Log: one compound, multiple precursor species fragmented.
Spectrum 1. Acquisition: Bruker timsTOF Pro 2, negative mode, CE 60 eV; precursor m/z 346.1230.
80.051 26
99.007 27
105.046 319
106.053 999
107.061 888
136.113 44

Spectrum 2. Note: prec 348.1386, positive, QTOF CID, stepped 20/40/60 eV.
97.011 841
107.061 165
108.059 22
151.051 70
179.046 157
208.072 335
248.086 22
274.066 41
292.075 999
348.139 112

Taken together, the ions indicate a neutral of 347.1303 from 346.1230 as [M-H]-, 347.1313 from 348.1386 as [M+H]+.
- State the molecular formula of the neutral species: C17H21N3O3S
- Fragment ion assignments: from the [M-H]- precursor, 107.061 C6H7N2-, 105.046 C6H5N2-
- Structure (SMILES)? CC(C)(C)n1cc(C2C(C(=O)O)CC(=O)N2Cc2ccsc2)cn1
